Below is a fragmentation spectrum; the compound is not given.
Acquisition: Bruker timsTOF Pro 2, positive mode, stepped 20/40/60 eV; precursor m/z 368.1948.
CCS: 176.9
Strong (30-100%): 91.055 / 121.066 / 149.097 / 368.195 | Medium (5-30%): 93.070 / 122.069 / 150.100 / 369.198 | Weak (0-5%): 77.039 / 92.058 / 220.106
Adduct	[M+H]+
Neutral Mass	367.1871
Precursor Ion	C19H25F3N3O+
Fragments	149.097 C10H13O+; 121.066 C8H9O+; 91.055 C7H7+
Diagnostic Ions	91.055 = benzyl/tropylium, 77.039 = phenyl
Formula	C19H24F3N3O
Groups	methoxy, secondary amine, benzene ring, imidazole, trifluoromethyl
Smiles	COc1ccccc1CC(C)NCC1CCc2nc(C(F)(F)F)cn2C1
